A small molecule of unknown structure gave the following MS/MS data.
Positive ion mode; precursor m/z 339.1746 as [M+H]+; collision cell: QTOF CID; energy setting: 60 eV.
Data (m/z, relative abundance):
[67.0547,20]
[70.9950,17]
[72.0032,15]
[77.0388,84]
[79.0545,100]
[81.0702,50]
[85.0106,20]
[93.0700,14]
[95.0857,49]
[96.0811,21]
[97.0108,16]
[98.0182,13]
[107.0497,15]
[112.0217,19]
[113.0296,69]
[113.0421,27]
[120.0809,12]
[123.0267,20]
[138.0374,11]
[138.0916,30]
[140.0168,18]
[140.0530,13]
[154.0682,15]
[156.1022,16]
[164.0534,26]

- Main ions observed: 113.0296 C5H7NS+, 95.0857 C7H11+, 81.0702 C6H9+, 79.0545 C6H7+, 77.0388 C6H5+
- What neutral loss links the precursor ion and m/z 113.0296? C12H20NO3
- Which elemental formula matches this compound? C17H26N2O3S
- Unsaturation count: 6
- Structure, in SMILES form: Cc1nc(CC(C)C)c(C(=O)N2CCC(CCC(=O)O)CC2)s1
